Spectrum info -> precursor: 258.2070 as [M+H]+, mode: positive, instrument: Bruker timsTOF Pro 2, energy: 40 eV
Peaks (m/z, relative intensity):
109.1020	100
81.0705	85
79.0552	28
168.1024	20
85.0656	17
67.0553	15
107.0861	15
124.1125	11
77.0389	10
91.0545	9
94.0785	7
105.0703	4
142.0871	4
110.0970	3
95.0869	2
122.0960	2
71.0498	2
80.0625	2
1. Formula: C14H27NO3
2. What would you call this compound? 3-[(3-ethoxy-2,2-diethylcyclobutyl)(methyl)amino]propanoic acid
3. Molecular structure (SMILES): CCOC1CC(N(C)CCC(=O)O)C1(CC)CC
